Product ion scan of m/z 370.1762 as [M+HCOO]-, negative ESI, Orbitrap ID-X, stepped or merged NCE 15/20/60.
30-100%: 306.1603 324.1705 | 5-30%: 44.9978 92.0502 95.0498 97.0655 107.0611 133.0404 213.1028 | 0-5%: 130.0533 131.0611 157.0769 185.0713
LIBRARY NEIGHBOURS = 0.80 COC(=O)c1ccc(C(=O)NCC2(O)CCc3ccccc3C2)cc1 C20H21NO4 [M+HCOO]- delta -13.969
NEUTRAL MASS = 325.1790
FORMULA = C19H23N3O2
CLASS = Benzene and substituted derivatives / Anilides
SMILES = Nc1ccccc1NC(=O)CCCCCC(=O)Nc1ccccc1
